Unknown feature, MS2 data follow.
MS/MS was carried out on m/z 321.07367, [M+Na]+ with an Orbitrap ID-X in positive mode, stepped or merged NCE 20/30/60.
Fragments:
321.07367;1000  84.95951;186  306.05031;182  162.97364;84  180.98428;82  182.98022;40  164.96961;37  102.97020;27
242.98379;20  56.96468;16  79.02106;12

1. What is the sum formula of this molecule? C17H14O5
2. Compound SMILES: COc1cc2oc(-c3ccccc3)cc(=O)c2c(O)c1OC
3. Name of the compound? Mosloflavone
4. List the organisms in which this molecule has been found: Muntingia calabura, Mosla soochowensis, Mosla soochouensis, Mosla scabra and others
